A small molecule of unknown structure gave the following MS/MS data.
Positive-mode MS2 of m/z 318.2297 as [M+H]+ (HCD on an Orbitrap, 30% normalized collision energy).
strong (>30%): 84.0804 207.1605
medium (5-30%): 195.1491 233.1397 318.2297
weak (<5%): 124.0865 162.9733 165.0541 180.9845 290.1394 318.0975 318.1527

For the [M+H]+ case the neutral comes to 318.2297 - 1.0073 = 317.2224 Da.
Against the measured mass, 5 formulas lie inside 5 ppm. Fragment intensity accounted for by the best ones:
C14H28FN5O2 -0.9 ppm, 53%
C15H32N3O2P -2.5 ppm, 53%
C17H27N5O +2.7 ppm, 95%
C16H32ClN3O -3.0 ppm, 45%
C17H35NS2 +4.2 ppm, 52%
Looks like C17H27N5O is the answer: fragments fit, +2.7 ppm, RDBE 7.
Can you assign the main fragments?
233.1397 C12H17N4O+, loss of C5H11N
207.1605 C11H19N4+, loss of C6H9NO
195.1491 C11H19N2O+, loss of C6H9N3
124.0865 C6H10N3+, loss of C11H18N2O
84.0804 C5H10N+, loss of C12H18N4O; tetrahydropyridinium (piperidine type)
Assign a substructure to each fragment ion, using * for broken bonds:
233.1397 *C(=O)N1CCCC(N(C)c2ncc(C)cn2)C1
207.1605 *N1CCCC(N(C)c2ncc(C)cn2)C1
195.1491 *C1CCCN(C(=O)NC2CCCC2)C1
124.0865 *N(C)c1ncc(C)cn1
Answer: C17H27N5O, Cc1cnc(N(C)C2CCCN(C(=O)NC3CCCC3)C2)nc1
